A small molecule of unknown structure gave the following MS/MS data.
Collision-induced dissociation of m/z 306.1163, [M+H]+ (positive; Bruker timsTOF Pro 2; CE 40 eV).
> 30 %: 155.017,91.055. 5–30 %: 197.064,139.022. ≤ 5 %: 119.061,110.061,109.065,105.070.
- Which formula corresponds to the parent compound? C16H19NO3S
- Annotated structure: Cc1ccc(S(=O)(=O)CCCOc2ccc(C)nc2)cc1
